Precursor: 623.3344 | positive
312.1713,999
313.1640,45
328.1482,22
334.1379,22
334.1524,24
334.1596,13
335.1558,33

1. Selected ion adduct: [2M+H]+
2. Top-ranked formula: C18H21N3O2
3. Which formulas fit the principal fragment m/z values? 312.1713 C18H22N3O2+
4. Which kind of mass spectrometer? Bruker timsTOF Pro 2
5. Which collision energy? 20 eV
6. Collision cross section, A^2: 248.8
